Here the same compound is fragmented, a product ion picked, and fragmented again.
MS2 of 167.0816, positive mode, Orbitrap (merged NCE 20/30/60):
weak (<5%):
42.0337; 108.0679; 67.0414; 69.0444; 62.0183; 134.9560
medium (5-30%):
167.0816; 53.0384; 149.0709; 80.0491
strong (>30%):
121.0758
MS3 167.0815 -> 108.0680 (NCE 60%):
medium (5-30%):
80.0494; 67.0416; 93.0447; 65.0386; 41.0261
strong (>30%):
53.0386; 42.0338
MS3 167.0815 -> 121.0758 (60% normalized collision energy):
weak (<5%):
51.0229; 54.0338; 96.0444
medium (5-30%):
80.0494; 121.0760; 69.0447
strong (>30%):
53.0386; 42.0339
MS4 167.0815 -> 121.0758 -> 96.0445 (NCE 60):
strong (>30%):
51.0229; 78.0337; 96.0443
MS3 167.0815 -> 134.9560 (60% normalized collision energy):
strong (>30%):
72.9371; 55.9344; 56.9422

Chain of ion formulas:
C8H11N2O2+ -(C2H3O2)-> C6H8N2+
C8H11N2O2+ -(CH2O2)-> C7H9N2+
What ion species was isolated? [M+H]+. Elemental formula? C8H10N2O2. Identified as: 3-(2-methylpyrimidin-4-yl)propanoic acid. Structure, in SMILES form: Cc1nccc(CCC(=O)O)n1.
